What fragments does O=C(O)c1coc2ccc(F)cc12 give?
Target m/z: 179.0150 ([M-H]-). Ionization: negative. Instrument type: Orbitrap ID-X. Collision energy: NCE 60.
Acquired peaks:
tall, over 30%	115.0184 [C8H3O-], 65.0028, 135.0246 [C8H4FO-], 41.0029
medium, 5 to 30%	87.0235 [C7H3-], 89.0028, 95.0297, 151.0194 [C8H4FO2-], 49.0079
short, up to 5%	73.0079, 107.0297 [C7H4F-]
